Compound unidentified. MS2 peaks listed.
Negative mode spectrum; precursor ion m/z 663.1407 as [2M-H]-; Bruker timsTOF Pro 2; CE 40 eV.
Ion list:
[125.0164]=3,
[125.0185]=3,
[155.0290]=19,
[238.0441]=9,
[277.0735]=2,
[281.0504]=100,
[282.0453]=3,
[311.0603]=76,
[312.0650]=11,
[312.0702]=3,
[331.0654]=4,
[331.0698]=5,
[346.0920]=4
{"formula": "C15H13FN4O2S", "smiles": "N#Cc1ccc(F)c(CNC(=O)Nc2nc3c(s2)COCC3)c1", "name": "1-[(5-cyano-2-fluorophenyl)methyl]-3-{4H,6H,7H-pyrano[4,3-d][1,3]thiazol-2-yl}urea"}
